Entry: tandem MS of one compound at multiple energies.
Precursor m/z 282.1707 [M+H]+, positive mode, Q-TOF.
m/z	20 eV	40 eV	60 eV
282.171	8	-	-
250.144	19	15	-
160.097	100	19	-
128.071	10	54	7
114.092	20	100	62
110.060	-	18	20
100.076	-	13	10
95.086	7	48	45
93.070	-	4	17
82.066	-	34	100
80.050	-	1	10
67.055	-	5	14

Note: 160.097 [C7H14NO3+] is the top peak at low CE, replaced by 82.066 [C5H8N+] once the energy is high.
fragments: 250.144 C14H20NO3+; 160.097 C7H14NO3+; 128.071 C6H10NO2+; 114.092 C6H12NO+; 110.060 C6H8NO+; 100.076 C5H10NO+; 95.086 C7H11+; 93.070 C7H9+
formula: C15H23NO4
smiles: COCC1(C(=O)O)CCCN1C(=O)CC1=CCCCC1
